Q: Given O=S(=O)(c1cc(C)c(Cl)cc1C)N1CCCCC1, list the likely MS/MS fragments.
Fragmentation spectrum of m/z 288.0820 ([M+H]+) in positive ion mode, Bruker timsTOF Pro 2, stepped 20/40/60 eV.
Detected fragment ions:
picco 77.039: 29 C6H5+, picco 84.081: 100 C5H10N+, picco 103.055: 44 C8H7+, picco 139.032: 56 C8H8Cl+, picco 202.994: 24 C8H8ClO2S+,
picco 288.083: 52 C13H19ClNO2S+
Ion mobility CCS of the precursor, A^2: 159.9
